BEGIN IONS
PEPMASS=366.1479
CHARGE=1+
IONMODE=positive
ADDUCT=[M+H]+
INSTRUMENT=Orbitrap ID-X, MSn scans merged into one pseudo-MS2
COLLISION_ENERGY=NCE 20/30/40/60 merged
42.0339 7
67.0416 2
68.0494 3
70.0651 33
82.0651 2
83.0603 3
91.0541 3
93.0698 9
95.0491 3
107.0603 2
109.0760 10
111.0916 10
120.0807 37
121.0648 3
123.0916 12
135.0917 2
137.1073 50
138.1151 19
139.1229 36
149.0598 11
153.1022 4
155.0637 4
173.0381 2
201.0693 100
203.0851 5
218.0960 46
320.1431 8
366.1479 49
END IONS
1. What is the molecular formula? C17H23N3O4S
2. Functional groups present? carboxylic acid; sulfonamide; benzene ring; pyrazole
3. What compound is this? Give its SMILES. CCc1nn(C)c(CC)c1S(=O)(=O)NC(C(=O)O)c1cccc(C)c1
